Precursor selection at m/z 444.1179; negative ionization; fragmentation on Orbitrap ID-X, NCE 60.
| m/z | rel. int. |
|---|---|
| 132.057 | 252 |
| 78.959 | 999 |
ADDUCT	[M+Cl]-
FORMULA	C24H21F2NO3
NAME	Ezetimibe
SMILES	O=C1C(CCC(O)c2ccc(F)cc2)C(c2ccc(O)cc2)N1c1ccc(F)cc1
